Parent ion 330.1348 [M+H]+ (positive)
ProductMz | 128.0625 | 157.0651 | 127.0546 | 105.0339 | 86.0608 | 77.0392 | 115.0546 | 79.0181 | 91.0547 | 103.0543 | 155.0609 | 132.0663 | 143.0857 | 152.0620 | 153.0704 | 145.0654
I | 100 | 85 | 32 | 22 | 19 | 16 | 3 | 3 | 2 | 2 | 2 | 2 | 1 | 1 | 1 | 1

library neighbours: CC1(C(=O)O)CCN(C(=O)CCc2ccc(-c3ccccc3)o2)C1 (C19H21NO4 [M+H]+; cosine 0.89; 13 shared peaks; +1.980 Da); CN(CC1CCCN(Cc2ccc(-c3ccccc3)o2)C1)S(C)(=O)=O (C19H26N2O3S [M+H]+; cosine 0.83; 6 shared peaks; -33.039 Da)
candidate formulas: C11H25ClN3O4P (+1.2 ppm), C18H19NO5 (+3.6 ppm), C11H16FN7O4 (+8.3 ppm); 43 CHNOPSFCl formulas within 10 ppm
formula: C18H19NO5
smiles: O=C(O)C1CN(C(=O)CCc2ccc(-c3ccccc3)o2)CCO1
instrument: Bruker timsTOF Pro 2
collision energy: 60 eV
